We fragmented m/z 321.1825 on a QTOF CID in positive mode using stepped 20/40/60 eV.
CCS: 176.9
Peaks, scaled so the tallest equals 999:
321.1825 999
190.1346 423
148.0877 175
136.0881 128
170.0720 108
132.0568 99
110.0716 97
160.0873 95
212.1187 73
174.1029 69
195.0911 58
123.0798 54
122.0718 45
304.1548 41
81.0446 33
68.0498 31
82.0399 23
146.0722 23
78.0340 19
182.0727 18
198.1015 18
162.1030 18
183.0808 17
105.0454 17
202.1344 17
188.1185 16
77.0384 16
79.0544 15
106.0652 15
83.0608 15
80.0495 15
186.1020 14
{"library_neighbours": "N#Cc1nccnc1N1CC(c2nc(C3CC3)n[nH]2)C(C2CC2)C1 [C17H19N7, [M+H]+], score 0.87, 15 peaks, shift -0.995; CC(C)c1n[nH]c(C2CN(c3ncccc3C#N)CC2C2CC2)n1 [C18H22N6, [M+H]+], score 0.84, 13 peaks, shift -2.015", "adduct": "[M+H]+", "candidate_formulas": "C18H20N6 (+0.9 ppm), C14H25FN2O5 (+1.5 ppm), C15H21FN6O (-2.7 ppm), C15H26F2N2OS (+5.7 ppm), C15H24N6S (-9.7 ppm); 28 CHNOPSFCl formulas within 10 ppm", "formula": "C18H20N6", "smiles": "N#Cc1ccncc1N1CC(c2nc(C3CC3)n[nH]2)C(C2CC2)C1", "name": "3-[(3R,4R)-3-cyclopropyl-4-(3-cyclopropyl-1H-1,2,4-triazol-5-yl)pyrrolidin-1-yl]pyridine-4-carbonitrile"}
